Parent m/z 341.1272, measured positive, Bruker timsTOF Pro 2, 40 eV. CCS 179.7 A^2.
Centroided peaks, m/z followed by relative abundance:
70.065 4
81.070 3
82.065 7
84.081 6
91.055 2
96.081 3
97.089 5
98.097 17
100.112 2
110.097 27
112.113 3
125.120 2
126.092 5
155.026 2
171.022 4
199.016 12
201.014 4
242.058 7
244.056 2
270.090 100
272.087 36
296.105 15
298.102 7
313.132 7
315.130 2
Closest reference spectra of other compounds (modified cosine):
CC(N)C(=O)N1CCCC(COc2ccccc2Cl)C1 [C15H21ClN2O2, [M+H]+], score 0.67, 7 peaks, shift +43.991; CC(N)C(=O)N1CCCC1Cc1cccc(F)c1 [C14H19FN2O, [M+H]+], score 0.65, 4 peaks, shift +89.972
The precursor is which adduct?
[M+H]+
Provide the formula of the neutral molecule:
C16H21ClN2O4
Note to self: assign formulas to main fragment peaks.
296.105 C15H19ClNO3+; 270.090 C13H17ClNO3+; 199.016 C9H8ClO3+; 110.097 C7H12N+; 98.097 C6H12N+
Functional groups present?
carboxylic acid; lactam; tertiary amine; benzene ring; piperazine; aryl chloride
What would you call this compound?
3-chloro-4-{2-[3-oxo-2-(propan-2-yl)piperazin-1-yl]ethoxy}benzoic acid
Proposed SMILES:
CC(C)C1C(=O)NCCN1CCOc1ccc(C(=O)O)cc1Cl
